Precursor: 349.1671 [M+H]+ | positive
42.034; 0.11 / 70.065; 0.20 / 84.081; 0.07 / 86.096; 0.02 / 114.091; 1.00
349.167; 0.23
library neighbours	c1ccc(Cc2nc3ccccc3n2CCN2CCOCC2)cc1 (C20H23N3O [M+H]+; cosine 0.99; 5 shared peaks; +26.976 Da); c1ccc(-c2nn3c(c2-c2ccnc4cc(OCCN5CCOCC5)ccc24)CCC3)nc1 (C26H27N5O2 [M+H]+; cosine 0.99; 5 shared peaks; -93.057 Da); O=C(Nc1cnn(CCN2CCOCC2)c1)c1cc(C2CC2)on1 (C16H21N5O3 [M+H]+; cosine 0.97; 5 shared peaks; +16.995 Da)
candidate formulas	C17H21FN4O3 (+0.2 ppm), C15H23F3N4S (+0.8 ppm), C10H21FN10OS (-1.8 ppm), C14H28ClF3N2S (-4.5 ppm); 30 CHNOPSFCl formulas within 5 ppm
formula	C17H21FN4O3
fragments	114.091 C6H12NO+, 84.081 C5H10N+, 70.065 C4H8N+, 42.034 C2H4N+
groups	amide, methoxy, tertiary amine, benzene ring, morpholine, pyrazole, aryl fluoride
smiles	n1(CCN2CCOCC2)cc(NC(=O)c2cc(F)ccc2OC)cn1
instrument	Orbitrap ID-X, MSn scans merged into one pseudo-MS2
collision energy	stepped or merged NCE 20/30/40/60
